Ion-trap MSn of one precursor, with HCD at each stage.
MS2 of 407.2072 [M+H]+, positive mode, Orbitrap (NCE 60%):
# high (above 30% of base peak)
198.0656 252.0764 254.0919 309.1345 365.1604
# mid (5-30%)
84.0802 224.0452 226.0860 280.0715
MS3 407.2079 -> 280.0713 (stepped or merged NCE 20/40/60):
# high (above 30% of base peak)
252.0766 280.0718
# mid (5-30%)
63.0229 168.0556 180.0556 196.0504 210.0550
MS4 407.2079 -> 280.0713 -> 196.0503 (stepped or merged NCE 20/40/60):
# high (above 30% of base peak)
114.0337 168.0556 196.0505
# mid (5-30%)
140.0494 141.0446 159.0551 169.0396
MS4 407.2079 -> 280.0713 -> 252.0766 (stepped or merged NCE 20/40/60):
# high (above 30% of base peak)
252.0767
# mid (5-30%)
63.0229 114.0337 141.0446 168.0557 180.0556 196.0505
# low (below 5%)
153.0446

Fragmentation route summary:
C23H27N4O3+ -(C8H17N)-> C15H10N3O3+ -(C4H4O2)-> C11H6N3O+
C23H27N4O3+ -(C8H17N)-> C15H10N3O3+ -(CO)-> C14H10N3O2+
Formula: C23H26N4O3
Smiles: CC1CCN(C(=O)c2cc(-c3ccc4c(c3)OCCO4)nc3c2cnn3C(C)C)C1
